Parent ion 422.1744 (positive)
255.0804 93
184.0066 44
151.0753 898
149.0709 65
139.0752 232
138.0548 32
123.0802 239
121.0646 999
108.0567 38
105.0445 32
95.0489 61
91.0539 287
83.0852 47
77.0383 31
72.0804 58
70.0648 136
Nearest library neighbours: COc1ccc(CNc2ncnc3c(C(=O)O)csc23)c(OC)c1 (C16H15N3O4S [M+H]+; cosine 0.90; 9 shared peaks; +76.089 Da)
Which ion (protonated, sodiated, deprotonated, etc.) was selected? [M+H]+
Formula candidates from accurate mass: C20H27N3O5S (0.0 ppm), C16H23F4N7S (-0.1 ppm), C26H22F3NO (+4.2 ppm); 74 CHNOPSFCl formulas within 5 ppm
Formula: C20H27N3O5S
Annotated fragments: 151.0753 C9H11O2+, 121.0646 C8H9O+, 91.0539 C7H7+
Top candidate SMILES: COc1ccc(OC)c(CNC(=O)c2[nH]c(C)c(S(=O)(=O)N3CCCC3)c2C)c1
Compound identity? N-[(2,5-DIMETHOXYPHENYL)METHYL]-3,5-DIMETHYL-4-(PYRROLIDINE-1-SULFONYL)-1H-PYRROLE-2-CARBOXAMIDE
Instrument: Orbitrap ID-X
Which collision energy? NCE 60
